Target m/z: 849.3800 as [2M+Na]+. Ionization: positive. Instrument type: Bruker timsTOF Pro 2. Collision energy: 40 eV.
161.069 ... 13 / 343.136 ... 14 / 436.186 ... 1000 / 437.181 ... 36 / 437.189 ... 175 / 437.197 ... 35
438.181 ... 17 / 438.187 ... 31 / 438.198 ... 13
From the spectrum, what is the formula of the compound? C22H27N3O5. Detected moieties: amide, tertiary amine, benzene ring, piperazine, morpholine, furan. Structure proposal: O=C(CN1CCN(C(=O)c2ccc(COc3ccccc3)o2)CC1)N1CCOCC1. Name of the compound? 1-(morpholin-4-yl)-2-{4-[5-(phenoxymethyl)furan-2-carbonyl]piperazin-1-yl}ethan-1-one.
